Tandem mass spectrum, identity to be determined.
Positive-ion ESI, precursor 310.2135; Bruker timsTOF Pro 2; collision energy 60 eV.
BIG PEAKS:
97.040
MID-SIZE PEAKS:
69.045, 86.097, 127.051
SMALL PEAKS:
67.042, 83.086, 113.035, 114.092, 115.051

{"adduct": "[M+H]+", "neutral_mass": "309.2052", "precursor_ion": "C16H28N3O3+", "fragments": "127.051 C5H7N2O2+; 97.040 C4H5N2O+; 69.045 C3H5N2+", "formula": "C16H27N3O3", "rdbe": "5", "groups": "amide", "smiles": "Cc1noc(COCC(=O)N(CC(C)C)C2CCCCC2)n1"}
